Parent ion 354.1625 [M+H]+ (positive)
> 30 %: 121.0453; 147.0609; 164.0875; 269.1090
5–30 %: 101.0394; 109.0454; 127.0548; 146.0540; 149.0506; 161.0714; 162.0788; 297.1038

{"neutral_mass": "353.1540", "candidate_formulas": "C8H23F3N7O3P (0.0 ppm), C10H21F2N9OS (-1.6 ppm), C11H23N5O8 (+1.6 ppm), C20H20FN3O2 (+3.6 ppm), C13H28N3O4PS (+4.0 ppm); 54 CHNOPSFCl formulas within 10 ppm", "formula": "C20H20FN3O2", "fragments": "297.1038 C17H14FN2O2+, 269.1090 C16H14FN2O+, 164.0875 C10H11FN+, 162.0788 C9H10N2O+, 161.0714 C9H9N2O+, 149.0506 C8H6FN2+, 121.0453 C8H6F+, 109.0454 C7H6F+", "diagnostic_ions": "109.0454 = fluorobenzyl", "smiles": "O=C1CCc2ccc(NC(C(=O)NC3CC3)c3ccc(F)cc3)cc2N1", "instrument": "Bruker timsTOF Pro 2", "collision_energy": "20/40/60 eV combined", "ccs": "192.0"}
